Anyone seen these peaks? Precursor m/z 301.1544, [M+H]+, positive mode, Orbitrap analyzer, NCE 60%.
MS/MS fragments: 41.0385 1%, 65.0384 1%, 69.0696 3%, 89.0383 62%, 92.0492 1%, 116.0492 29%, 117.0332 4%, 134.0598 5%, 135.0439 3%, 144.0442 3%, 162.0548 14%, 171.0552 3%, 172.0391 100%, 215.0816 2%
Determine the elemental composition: C17H20N2O3
Structure, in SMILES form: CCC1(C)COCCN1C(=O)c1ccc(-c2cnco2)cc1
